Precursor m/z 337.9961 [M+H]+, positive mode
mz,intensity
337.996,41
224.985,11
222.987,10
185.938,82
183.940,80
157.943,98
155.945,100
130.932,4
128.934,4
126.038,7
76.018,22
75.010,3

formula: C13H12BrN3OS
fragments: 183.940 C6H3BrNO+, 155.945 C5H3BrN+, 76.018 C5H2N+
smiles: Cc1csc(N(C(=O)c2cncc(Br)c2)C2CC2)n1
instrument: Bruker timsTOF Pro 2
collision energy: 20/40/60 eV combined
ccs: 166.3
